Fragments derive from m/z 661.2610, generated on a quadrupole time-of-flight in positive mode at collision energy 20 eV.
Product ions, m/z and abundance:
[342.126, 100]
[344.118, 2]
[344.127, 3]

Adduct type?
[2M+Na]+
Identify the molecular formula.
C16H21N3O2S
